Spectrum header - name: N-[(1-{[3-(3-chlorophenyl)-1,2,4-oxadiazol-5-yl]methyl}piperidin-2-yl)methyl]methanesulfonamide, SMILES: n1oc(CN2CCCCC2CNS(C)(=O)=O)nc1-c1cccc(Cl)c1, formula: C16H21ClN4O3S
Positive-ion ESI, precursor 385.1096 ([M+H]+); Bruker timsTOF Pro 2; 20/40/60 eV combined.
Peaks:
# intense (above 30% of base peak)
205.1012
# moderate (5-30%)
84.0811 [C5H10N+],127.1236 [C7H15N2+],385.1099 [C16H22ClN4O3S+]
# faint (below 5%)
81.0701 [C6H9+],96.0810 [C6H10N+],98.0966 [C6H12N+],110.0966 [C7H12N+],122.0275 [C3H8NO2S+],125.1080 [C7H13N2+],126.1151 [C7H14N2+]
